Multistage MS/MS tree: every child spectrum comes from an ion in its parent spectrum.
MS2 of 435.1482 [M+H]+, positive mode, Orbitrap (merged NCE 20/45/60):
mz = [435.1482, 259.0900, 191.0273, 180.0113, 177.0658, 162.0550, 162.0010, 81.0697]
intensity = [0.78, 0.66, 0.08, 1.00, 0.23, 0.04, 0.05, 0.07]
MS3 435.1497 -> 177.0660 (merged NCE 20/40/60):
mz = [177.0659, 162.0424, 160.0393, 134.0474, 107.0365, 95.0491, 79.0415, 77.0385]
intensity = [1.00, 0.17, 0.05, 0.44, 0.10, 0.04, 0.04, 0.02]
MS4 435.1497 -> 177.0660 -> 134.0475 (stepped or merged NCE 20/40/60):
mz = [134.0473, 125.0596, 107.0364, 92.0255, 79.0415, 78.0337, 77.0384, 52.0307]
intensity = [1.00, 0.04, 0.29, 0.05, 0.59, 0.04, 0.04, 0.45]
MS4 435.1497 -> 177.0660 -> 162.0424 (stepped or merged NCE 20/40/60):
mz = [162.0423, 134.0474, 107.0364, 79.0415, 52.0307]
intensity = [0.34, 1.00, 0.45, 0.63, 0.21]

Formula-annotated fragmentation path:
C23H23N4O3S+ -(C14H14N2OS)-> C9H9N2O2+ -(C2H3O)-> C7H6N2O+
C23H23N4O3S+ -(C14H14N2OS)-> C9H9N2O2+ -(CH3)-> C8H6N2O2+
Formula	C23H22N4O3S
Smiles	COc1ccc2c(=O)n(CC3CCN(C(=O)c4nc5ccccc5s4)CC3)cnc2c1
